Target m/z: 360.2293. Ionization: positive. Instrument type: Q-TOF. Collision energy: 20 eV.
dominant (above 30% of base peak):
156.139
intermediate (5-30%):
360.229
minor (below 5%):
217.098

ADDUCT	[M+H]+
FORMULA	C20H29N3O3
SMILES	Cc1cc(C)cc(OCc2noc(CN(C)C3CCC(CO)CC3)n2)c1
